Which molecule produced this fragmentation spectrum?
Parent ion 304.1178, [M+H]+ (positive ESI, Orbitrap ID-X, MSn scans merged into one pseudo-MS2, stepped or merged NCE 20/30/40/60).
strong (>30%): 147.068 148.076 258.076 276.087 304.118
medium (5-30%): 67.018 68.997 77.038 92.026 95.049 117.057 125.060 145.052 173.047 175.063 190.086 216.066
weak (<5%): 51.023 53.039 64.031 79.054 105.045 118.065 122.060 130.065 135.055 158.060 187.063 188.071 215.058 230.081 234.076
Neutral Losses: C2H4 (ethylene) to 276.087, C2H6O (ethanol) to 258.076
Formula: C16H17NO5
Groups: ester, methoxy, benzene ring, pyridine
Smiles: Cc1c(C(=O)OCC)c(O)cc(=O)n1-c1ccc(OC)cc1
